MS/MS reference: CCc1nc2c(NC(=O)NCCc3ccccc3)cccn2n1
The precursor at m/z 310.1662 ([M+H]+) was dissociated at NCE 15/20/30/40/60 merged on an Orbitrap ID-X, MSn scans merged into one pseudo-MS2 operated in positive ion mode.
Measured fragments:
strong (>30%): 163.098 189.077 310.166
medium (5-30%): 81.045 82.029 105.070 107.024 119.048 137.034 148.074 161.046 174.054
weak (<5%): 91.029 92.037 93.045 106.040 108.055 120.032 120.056 134.035
